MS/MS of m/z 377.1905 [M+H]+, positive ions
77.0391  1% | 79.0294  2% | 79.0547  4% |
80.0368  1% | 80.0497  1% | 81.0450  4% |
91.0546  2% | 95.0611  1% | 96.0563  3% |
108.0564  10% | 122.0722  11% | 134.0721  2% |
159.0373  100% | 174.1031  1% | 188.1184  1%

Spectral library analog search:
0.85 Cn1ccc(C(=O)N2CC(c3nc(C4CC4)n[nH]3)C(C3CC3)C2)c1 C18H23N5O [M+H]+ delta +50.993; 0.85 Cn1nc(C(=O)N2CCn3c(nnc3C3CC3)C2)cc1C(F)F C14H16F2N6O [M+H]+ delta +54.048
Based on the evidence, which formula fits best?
C18H22F2N6O
What's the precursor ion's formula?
C18H23F2N6O+
Q: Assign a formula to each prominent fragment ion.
159.0373 C6H5F2N2O+, 81.0450 C4H5N2+, 79.0547 C6H7+
The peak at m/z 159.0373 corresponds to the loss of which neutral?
C12H18N4
Translate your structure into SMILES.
Cn1nc(C(=O)N2CCC3(CCCN(c4ncccn4)C3)C2)cc1C(F)F
Which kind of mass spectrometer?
Bruker timsTOF Pro 2
Collision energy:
60 eV
Collision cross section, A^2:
185.7
